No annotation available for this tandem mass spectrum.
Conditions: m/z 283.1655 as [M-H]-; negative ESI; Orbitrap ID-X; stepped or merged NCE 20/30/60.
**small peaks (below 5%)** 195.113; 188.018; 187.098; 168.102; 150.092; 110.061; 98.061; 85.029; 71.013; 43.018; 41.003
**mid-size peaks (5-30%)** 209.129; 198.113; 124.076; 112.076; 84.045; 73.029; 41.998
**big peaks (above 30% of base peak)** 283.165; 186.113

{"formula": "C14H24N2O4", "smiles": "CC(O)(CO)CNC(=O)C1CCCN(C(=O)C2CC2)C1"}
